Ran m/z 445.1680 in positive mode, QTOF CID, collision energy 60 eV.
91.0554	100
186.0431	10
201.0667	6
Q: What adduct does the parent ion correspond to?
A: [M+H]+
Q: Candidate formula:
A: C25H21FN4O3
Q: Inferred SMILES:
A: COc1ccccc1-c1nn(Cc2ccccc2)cc1C(=O)Nc1ccc(F)c(C(N)=O)c1
